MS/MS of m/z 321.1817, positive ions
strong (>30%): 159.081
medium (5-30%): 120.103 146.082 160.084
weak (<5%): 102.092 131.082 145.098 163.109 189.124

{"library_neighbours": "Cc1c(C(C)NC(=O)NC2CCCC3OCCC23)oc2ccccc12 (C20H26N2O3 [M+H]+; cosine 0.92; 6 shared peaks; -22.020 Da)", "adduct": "[M+H]+", "candidate_formulas": "C17H24N2O4 (+2.5 ppm), C15H29FN2S2 (-3.7 ppm), C10H21FN8O3 (+7.4 ppm); 26 CHNOPSFCl formulas within 10 ppm", "formula": "C17H24N2O4", "precursor_ion": "C17H25N2O4+", "smiles": "COCCC(CO)NC(=O)NC(C)c1oc2ccccc2c1C", "instrument": "Bruker timsTOF Pro 2", "collision_energy": "20 eV", "ccs": "174.1"}
